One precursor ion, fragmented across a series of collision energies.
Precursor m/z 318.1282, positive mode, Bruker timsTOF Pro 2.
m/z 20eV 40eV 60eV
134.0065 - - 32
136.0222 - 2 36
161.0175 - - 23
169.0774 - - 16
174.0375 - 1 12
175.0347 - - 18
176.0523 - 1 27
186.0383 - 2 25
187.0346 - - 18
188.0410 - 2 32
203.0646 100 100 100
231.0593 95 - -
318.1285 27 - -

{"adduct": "[M+H]+", "formula": "C16H19N3O2S", "smiles": "O=C(C1CCCN1c1nc2ccccc2s1)N1CCOCC1"}
